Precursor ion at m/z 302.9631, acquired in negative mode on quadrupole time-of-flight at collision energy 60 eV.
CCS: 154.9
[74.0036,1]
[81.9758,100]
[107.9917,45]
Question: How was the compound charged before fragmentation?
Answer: [M-H]-
Question: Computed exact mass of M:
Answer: 303.9700
Question: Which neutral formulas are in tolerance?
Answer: C9H3F3N4OS2 (+1.1 ppm), C6H8Cl2FN4O3P (+2.8 ppm), C9H6FN2O5PS (-5.0 ppm); 66 CHNOPSFCl formulas within 10 ppm
Question: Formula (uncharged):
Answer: C9H3F3N4OS2
Question: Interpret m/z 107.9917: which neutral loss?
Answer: C4F3N3OS
Question: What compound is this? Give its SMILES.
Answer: N#Cc1ccsc1C(=O)Nc1nnc(C(F)(F)F)s1
